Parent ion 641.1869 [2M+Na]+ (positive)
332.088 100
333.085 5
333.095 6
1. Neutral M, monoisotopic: 309.0977
2. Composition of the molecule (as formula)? C16H14F3NO2
3. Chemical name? 2,3,4-trifluoro-N-[1-(3-hydroxyphenyl)ethyl]-N-methylbenzamide
4. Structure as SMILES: CC(c1cccc(O)c1)N(C)C(=O)c1ccc(F)c(F)c1F
5. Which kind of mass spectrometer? Bruker timsTOF Pro 2
6. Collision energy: 40 eV
7. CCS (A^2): 238.3
